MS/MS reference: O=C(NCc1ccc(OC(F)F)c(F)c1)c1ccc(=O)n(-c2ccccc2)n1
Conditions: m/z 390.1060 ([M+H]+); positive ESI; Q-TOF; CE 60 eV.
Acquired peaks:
strong (>30%): 125.040
medium (5-30%): 77.039 105.034
weak (<5%): 115.055 128.049
Ion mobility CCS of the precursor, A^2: 194.4
